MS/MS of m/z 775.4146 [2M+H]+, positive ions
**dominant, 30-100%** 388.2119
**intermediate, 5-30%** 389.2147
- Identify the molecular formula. C22H29NO5
- Major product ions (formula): 388.2119 C22H30NO5+
- Instrument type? Bruker timsTOF Pro 2
- Collision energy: 20 eV
- Collision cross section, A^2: 264.6
